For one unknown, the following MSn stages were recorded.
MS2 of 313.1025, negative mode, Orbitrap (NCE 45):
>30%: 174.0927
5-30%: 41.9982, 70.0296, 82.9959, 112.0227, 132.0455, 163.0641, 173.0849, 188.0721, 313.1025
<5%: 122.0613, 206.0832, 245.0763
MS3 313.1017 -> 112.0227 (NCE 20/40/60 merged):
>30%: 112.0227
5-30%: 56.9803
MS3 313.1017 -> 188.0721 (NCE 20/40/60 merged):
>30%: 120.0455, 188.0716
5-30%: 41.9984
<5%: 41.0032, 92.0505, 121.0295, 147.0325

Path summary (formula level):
C17H17N2O2S- -(C12H11NO2)-> C5H6NS-
C17H17N2O2S- -(C6H7NS)-> C11H10NO2-
- Ion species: [M-H]-
- Molecular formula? C17H18N2O2S
- Identify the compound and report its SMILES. O=C(Cc1ccc(NC(=O)C2CC2)cc1)NCc1cccs1
